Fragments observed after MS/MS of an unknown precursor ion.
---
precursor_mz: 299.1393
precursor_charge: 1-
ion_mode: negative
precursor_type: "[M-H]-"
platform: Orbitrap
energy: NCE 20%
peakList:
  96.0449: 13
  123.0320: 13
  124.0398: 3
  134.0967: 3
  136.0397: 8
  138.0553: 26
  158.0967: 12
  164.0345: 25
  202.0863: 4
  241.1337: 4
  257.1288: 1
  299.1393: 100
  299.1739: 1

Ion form [M-H]-; neutral M computed as 299.1393 + 1.0073 = 300.1466.
Formula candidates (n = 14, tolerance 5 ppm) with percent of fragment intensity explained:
C11H21N6O2P +0.7 ppm, 77%
C10H17FN8O2 +2.4 ppm, 76%
C17H20N2O3 -2.7 ppm, 100%
C8H22FN6O3P -3.1 ppm, 44%
Given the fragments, C17H20N2O3 is the most plausible formula (-2.7 ppm; RDBE 9).
Going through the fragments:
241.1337 C15H17N2O-, loss of C2H2O2
164.0345 C8H6NO3-, loss of C9H13N
158.0967 C11H12N-, loss of C6H7NO3
138.0553 C7H8NO2-, loss of C10H11NO
136.0397 C7H6NO2-, loss of C10H13NO
123.0320 C6H5NO2-, loss of C11H14NO
96.0449 C5H6NO-, loss of C12H13NO2
Cleavage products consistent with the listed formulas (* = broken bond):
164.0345 *C(=O)COc1c(C)[nH]ccc1=O
138.0553 *COc1c(C)[nH]ccc1=O
136.0397 *COc1c(C)[nH]ccc1=O
123.0320 *Oc1c(C)[nH]ccc1=O
Verdict: Cc1[nH]ccc(=O)c1OCC(=O)Nc1ccc(C(C)C)cc1 (formula C17H20N2O3).
